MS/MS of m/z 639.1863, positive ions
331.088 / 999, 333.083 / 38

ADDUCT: [2M+Na]+
FORMULA: C18H16N2OS
RDBE: 12
INSTRUMENT: Bruker timsTOF Pro 2
COLLISION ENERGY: 40 eV
CCS: 242.4
